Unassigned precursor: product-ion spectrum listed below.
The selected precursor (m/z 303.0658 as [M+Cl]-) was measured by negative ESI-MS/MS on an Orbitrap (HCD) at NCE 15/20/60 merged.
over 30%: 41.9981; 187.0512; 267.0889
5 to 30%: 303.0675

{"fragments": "267.0889 C14H11N4O2-, 187.0512 C10H7N2O2-, 41.9981 CNO-", "neutral_losses": "ClH (hydrogen chloride) to 267.0889", "formula": "C14H12N4O2", "groups": "amide, benzene ring, imidazole", "smiles": "O=C(NCc1cnc[nH]1)c1cc(-c2ccccc2)no1"}
